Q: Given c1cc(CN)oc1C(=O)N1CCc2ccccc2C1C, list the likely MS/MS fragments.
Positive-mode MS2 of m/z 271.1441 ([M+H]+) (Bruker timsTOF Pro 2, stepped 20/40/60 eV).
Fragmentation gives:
81.034	100%,
91.055	5%,
129.070	2%,
132.082	2%,
146.097	3%,
226.123	39%,
254.119	12%
Collision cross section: 220.3
